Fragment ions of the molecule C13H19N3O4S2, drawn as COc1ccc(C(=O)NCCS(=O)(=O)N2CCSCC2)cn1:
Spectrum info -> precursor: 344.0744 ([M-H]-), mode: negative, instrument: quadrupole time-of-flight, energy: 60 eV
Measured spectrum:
mz,intensity
63.963,60
64.970,54
77.979,8
78.986,39
102.039,32
104.989,33
120.013,100
166.000,23
